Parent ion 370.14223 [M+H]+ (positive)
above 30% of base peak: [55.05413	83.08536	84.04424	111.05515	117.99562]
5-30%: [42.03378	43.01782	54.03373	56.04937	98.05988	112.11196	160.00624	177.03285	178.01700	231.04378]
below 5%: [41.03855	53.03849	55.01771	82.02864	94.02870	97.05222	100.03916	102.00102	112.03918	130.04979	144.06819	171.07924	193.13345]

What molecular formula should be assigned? C16H23N3O5S. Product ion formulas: 117.99562 C3H4NO2S+; 111.05515 C5H7N2O+; 55.05413 C4H7+. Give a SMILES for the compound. S(=O)(=O)(NC(=O)C1CC(=O)N(C2CCCCC2)C1)c1c(C)noc1C. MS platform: Orbitrap ID-X. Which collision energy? NCE 60.
